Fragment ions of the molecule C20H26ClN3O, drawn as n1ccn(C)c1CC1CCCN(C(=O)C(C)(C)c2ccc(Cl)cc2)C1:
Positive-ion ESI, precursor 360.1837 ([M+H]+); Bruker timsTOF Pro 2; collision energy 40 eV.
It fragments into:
360.1850 (44) 180.1504 (55) 163.1237 (4)
153.0472 (100) 136.1000 (2) 125.0163 (23)
121.0770 (2)
